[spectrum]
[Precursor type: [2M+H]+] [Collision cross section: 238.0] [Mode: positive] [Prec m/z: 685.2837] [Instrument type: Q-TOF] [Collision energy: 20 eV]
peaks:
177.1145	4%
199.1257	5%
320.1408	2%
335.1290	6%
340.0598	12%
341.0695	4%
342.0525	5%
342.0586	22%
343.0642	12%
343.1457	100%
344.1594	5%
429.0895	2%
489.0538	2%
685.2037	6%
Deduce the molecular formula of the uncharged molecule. C19H19FN2O3
